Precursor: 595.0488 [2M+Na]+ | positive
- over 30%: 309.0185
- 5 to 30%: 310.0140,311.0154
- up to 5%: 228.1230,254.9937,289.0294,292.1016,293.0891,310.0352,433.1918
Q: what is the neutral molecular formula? C10H11ClN4O2S
Which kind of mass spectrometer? Bruker timsTOF Pro 2
Collision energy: 20/40/60 eV combined
Collision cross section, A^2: 221.7
